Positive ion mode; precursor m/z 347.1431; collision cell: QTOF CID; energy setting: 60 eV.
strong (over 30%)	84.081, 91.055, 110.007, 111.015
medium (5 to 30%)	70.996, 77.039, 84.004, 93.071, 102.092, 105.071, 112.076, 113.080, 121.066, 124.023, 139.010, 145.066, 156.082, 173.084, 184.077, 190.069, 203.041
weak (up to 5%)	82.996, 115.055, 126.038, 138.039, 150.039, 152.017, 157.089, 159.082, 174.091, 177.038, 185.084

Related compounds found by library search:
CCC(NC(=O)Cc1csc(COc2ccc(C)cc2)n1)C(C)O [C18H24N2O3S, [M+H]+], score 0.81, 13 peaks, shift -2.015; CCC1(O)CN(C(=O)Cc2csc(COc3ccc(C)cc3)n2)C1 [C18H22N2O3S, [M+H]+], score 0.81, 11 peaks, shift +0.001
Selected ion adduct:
[M+H]+
Enter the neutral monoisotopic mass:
346.1351
Deduce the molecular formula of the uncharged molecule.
C18H22N2O3S
What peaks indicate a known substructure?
77.039 = phenyl
Give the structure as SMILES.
Cc1ccc(OCc2nc(CC(=O)N(C)C3(CO)CC3)cs2)cc1
